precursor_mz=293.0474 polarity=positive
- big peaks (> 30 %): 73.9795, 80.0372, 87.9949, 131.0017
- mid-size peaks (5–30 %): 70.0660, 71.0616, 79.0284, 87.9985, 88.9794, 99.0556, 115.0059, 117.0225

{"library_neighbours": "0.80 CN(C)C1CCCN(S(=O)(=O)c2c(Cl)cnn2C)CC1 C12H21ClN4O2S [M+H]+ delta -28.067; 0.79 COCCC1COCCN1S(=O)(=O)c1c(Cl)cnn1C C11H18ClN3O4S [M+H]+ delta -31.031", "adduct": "[M+H]+", "formula": "C9H13ClN4O3S", "smiles": "CC1C(=O)NCCN1S(=O)(=O)c1c(Cl)cnn1C", "name": "4-[(4-chloro-1-methyl-1H-pyrazol-5-yl)sulfonyl]-3-methylpiperazin-2-one", "instrument": "Bruker timsTOF Pro 2", "collision_energy": "60 eV", "ccs": "159.1"}
